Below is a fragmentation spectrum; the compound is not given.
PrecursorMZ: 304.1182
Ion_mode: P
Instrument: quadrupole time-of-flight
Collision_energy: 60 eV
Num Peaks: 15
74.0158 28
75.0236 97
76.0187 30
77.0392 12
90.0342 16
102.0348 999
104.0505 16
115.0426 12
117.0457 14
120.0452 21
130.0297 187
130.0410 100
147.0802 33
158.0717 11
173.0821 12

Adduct [M+H]+ -> M = 304.1182 - 1.0073 = 303.1109 Da
Accurate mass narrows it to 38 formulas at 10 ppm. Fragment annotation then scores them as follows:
C17H13N5O -3.6 ppm, 100%
C14H14FN5O2 -7.4 ppm, 100%
C12H13N7O3 +9.7 ppm, 100%
C17H13N5O and C12H13N7O3 tie on the fragments. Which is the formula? C17H13N5O (-3.6 ppm, RDBE 14).
Top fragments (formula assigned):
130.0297 C8H4NO+, loss of C9H10N4
102.0348 C7H4N+, loss of C10H10N4O
75.0236 C6H3+, loss of C11H11N5O
Parts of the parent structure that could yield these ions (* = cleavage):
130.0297 *C(=O)c1cccc(C#N)c1
102.0348 *c1cccc(C#N)c1
Record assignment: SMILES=Cn1cnc(-c2cccc(NC(=O)c3cccc(C#N)c3)c2)n1; formula=C17H13N5O
